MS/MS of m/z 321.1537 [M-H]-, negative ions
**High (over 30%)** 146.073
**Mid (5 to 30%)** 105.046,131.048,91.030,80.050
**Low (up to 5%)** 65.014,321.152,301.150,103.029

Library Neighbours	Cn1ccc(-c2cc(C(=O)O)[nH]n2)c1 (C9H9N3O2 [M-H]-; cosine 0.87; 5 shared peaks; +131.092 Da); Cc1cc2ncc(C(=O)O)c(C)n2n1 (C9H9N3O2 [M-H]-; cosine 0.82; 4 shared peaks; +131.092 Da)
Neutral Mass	322.1605
Formula	C16H20F2N4O
Fragments	146.073 C8H8N3-, 80.050 C5H6N-, 65.014 C3HN2-
Groups	amide; pyrazole
Smiles	Cn1ccc(-c2cc(C(=O)NC3CCC(C(F)F)CC3)n[nH]2)c1
Instrument	Bruker timsTOF Pro 2
Collision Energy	40 eV
Ccs	188.7
